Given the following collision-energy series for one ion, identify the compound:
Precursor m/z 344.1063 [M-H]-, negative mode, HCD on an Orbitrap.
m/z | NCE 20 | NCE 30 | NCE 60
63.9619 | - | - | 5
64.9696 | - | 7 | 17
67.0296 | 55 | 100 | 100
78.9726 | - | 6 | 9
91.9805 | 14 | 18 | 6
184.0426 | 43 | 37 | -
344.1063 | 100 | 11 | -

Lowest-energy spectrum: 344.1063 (C17H18N3O3S-) on top. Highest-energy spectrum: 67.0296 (C3H3N2-) on top.
fragments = 91.9805 CH2NO2S-, 67.0296 C3H3N2-, 64.9696 HO2S-
formula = C17H19N3O3S
smiles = Cc1cccc(CS(=O)(=O)NCC(c2ccco2)n2cccn2)c1
